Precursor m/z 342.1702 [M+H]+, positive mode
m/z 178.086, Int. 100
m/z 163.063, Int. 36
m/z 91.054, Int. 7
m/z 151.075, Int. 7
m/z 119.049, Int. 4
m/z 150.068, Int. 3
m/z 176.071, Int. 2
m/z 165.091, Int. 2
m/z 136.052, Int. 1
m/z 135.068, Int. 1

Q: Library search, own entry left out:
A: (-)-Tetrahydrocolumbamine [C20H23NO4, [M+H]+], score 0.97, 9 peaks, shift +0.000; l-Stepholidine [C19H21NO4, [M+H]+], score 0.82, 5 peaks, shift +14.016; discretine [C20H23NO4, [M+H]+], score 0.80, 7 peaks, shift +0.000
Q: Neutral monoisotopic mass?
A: 341.1627
Q: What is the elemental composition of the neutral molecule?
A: C20H23NO4
Q: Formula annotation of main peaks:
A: 178.086 C10H12NO2+; 163.063 C9H9NO2+; 91.054 C7H7+
Q: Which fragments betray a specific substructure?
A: 91.054 = benzyl/tropylium
Q: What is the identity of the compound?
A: (+)-Corypalmine
Q: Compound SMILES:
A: COc1cc2c(cc1O)CCN1Cc3c(ccc(OC)c3OC)CC21
Q: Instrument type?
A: Orbitrap ID-X
Q: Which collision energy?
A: NCE 60%
